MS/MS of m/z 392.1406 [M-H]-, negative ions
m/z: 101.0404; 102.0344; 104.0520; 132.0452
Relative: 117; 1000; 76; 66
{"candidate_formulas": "C13H26ClF2N3O6 (+0.1 ppm), C12H26F3N5O2S2 (-0.3 ppm), C25H19N3O2 (+0.4 ppm), C18H19N9S (-1.4 ppm); 120 CHNOPSFCl formulas within 10 ppm", "formula": "C25H19N3O2", "fragments": "101.0404 C8H5-", "groups": "amide, benzene ring, alkyne", "name": "3-benzyl-4-oxo-N-(3-phenylprop-2-yn-1-yl)-3,4-dihydrophthalazine-1-carboxamide", "smiles": "c1ccc(C#CCNC(=O)c2nn(Cc3ccccc3)c(=O)c3ccccc23)cc1", "instrument": "Bruker timsTOF Pro 2", "collision_energy": "40 eV", "ccs": "209.5"}
